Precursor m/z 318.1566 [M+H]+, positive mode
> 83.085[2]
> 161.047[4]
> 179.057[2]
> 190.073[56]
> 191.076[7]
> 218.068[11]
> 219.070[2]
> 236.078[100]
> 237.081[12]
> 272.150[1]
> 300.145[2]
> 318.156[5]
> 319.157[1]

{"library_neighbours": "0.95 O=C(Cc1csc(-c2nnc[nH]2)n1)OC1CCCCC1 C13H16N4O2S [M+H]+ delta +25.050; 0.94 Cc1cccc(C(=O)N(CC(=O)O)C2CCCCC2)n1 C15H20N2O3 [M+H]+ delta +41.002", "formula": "C15H19N5O3", "fragments": "236.078 C9H10N5O3+, 218.068 C9H8N5O2+, 190.073 C8H8N5O+", "smiles": "Cn1nnc2c(C(=O)N(CC(=O)O)C3CCCCC3)ccnc21", "name": "2-(N-cyclohexyl-1-{3-methyl-3H-[1,2,3]triazolo[4,5-b]pyridin-7-yl}formamido)acetic acid", "instrument": "Bruker timsTOF Pro 2", "collision_energy": "20 eV", "ccs": "168.8"}
